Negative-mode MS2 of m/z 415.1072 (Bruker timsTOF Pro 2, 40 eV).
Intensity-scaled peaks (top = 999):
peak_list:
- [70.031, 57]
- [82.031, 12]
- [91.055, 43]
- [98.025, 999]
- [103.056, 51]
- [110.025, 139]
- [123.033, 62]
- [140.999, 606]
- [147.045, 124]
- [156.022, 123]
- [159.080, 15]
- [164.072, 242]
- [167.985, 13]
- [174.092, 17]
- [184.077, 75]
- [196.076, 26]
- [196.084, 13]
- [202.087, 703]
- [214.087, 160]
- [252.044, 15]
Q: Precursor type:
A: [M-H]-
Q: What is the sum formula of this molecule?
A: C21H21ClN2O5
Q: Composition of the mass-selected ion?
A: C21H20ClN2O5-
Q: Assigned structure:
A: COc1ccc(Cl)cc1N1CC(C(=O)NC(Cc2ccccc2)C(=O)O)CC1=O
